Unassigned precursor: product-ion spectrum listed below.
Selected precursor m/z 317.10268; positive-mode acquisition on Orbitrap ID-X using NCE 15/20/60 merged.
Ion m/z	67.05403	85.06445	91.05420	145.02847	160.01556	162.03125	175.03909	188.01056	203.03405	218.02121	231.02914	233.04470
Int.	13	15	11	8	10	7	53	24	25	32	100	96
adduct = [M+H]+
neutral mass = 316.0947
formula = C17H16O6
rdbe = 10
np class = Shikimates and Phenylpropanoids; Coumarins
smiles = COc1c2ccoc2c(OCC2OC2(C)C)c2oc(=O)ccc12
name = Byakangelicol
reported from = Angelica dahurica, Angelica pubescens, Angelica pachycarpa, Angelica komarovii and others
